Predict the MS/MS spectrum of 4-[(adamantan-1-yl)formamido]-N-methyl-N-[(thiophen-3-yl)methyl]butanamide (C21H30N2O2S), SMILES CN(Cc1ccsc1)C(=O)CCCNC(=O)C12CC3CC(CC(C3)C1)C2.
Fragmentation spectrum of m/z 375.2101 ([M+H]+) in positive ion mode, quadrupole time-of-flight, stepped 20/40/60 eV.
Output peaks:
79.054 37
93.070 56
97.011 384
107.086 46
135.117 999
195.096 91
196.081 148
375.210 599
CCS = 198.0
